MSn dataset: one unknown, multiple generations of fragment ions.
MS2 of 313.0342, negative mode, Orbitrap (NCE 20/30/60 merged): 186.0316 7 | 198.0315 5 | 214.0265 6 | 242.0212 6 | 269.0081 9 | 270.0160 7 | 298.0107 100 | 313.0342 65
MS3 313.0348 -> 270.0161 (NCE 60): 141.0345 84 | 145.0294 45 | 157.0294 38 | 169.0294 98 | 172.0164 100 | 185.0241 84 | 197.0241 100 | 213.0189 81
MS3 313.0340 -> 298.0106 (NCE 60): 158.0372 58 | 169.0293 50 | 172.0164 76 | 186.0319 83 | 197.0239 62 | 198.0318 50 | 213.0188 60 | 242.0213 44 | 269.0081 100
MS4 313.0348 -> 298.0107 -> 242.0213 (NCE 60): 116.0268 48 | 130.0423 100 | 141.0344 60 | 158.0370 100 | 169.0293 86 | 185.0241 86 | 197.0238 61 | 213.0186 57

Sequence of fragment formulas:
C16H9O7- -(C2H3O)-> C14H6O6-
C16H9O7- -(CH3)-> C15H6O7- -(C2O2)-> C13H6O5-
What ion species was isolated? [M-H]-
Predicted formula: C16H10O7
Which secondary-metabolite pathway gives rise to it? Shikimates and Phenylpropanoids > Isoflavonoids
So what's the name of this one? Wedelolactone
Give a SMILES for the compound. COc1cc(O)c2c(c1)oc(=O)c1c3cc(O)c(O)cc3oc21
Usual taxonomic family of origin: Asteraceae
